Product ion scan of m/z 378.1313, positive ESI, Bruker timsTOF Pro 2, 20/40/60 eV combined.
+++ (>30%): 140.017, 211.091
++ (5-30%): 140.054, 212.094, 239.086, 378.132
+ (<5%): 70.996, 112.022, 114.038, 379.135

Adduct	[M+H]+
Formula	C18H23N3O2S2
Smiles	CCCC(NC(=O)c1sc(C)nc1C)C(=O)N1CCc2sccc2C1
Name	2,4-dimethyl-N-(1-oxo-1-{4H,5H,6H,7H-thieno[3,2-c]pyridin-5-yl}pentan-2-yl)-1,3-thiazole-5-carboxamide
